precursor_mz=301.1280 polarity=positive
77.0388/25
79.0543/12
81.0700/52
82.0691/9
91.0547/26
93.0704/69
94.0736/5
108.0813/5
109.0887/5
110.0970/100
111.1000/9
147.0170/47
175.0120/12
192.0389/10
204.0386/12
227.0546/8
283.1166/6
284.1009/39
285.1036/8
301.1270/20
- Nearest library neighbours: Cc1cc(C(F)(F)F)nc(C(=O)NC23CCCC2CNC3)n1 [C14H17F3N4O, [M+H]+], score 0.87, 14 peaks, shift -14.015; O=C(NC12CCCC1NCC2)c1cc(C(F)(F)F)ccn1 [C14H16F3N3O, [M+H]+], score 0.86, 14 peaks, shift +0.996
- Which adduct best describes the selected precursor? [M+H]+
- Neutral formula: C13H15F3N4O
- Main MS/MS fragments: 284.1009 C13H13F3N3O+; 147.0170 C5H2F3N2+; 110.0970 C7H12N+; 93.0704 C7H9+; 81.0700 C6H9+
- What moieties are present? amide; secondary amine; pyrrolidine; pyrimidine; trifluoromethyl
- SMILES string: C1NCC2(NC(=O)c3cc(C(F)(F)F)ncn3)CCCC12
- Exam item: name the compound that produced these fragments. rac-N-[(3aR,6aS)-octahydrocyclopenta[c]pyrrol-3a-yl]-6-(trifluoromethyl)pyrimidine-4-carboxamide
- MS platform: Bruker timsTOF Pro 2
- Which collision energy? 40 eV
- Collision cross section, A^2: 169.4
